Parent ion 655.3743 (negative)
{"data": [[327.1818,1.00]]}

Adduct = [2M-H]-
Formula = C18H24N4O2
Precursor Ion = C36H47N8O4-
Instrument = Bruker timsTOF Pro 2
Collision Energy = 40 eV
Ccs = 268.6
